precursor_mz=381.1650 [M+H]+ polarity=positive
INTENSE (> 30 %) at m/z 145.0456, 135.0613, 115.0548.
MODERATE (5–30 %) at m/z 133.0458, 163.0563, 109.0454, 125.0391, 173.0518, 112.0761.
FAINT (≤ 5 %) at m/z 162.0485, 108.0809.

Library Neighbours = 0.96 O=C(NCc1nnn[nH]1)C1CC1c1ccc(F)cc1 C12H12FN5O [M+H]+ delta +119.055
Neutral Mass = 380.1570
Formula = C19H25FN2O3S
Fragments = 163.0563 C10H8FO+, 162.0485 C10H7FO+, 145.0456 C10H6F+, 135.0613 C9H8F+, 133.0458 C9H6F+, 125.0391 C10H5+, 112.0761 C6H10NO+, 109.0454 C7H6F+
Rdbe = 8
Smiles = CN=S1(=O)CCC2(CC1)CN(C(=O)C1CC1c1cccc(F)c1)CCO2
Instrument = Bruker timsTOF Pro 2
Collision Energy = 60 eV
Ccs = 194.4
